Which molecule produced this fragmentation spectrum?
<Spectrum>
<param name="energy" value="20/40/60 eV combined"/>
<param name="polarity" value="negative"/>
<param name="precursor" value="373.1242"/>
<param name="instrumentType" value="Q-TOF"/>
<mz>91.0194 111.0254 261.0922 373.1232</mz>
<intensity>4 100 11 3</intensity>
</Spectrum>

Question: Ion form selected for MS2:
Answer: [M-H]-
Question: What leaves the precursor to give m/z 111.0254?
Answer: C10H18N2O4S
Question: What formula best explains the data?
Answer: C16H23FN2O5S
Question: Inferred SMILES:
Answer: CS(=O)(=O)N1CCC(N(CCOc2ccc(F)cc2)CC(=O)O)CC1
